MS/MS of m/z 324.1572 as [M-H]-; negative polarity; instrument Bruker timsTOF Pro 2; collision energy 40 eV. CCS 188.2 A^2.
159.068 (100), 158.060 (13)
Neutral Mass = 325.1651
Formula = C16H19N7O
Rdbe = 11
Smiles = Cc1c(C(C)NC(=O)Nc2ccc(-n3cccn3)nc2)cnn1C
